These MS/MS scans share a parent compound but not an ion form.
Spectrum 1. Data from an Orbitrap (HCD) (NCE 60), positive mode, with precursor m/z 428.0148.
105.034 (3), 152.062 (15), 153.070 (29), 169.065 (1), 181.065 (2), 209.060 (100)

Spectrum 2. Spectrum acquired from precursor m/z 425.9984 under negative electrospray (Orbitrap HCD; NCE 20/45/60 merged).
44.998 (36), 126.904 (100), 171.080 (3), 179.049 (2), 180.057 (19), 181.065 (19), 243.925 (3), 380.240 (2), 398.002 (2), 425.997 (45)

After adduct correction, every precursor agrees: 427.0075 from 428.0148 as [M+H]+, 427.0057 from 425.9984 as [M-H]-.
Write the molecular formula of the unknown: C20H14INO2. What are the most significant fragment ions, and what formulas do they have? from the [M+H]+ precursor, 209.060 C14H9O2+; 153.070 C12H9+; 152.062 C12H8+. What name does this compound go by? 3-hydroxy-2-(4-iodophenyl)-3-phenyl-1-isoindolinone. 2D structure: O=C1c2ccccc2C(O)(c2ccccc2)N1c1ccc(I)cc1.
